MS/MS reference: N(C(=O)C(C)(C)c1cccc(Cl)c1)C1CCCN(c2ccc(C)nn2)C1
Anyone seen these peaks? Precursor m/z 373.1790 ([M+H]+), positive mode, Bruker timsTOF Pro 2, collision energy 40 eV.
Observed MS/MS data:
(373.181, 192) [C20H26ClN4O+] (264.116, 85) [C15H19ClNO+] (193.145, 305) [C10H17N4+] (176.119, 1000) [C10H14N3+] (153.047, 520) [C9H10Cl+] (148.088, 127) [C8H10N3+] (125.016, 160) [C7H6Cl+] (122.072, 145) [C6H8N3+]
CCS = 181.5
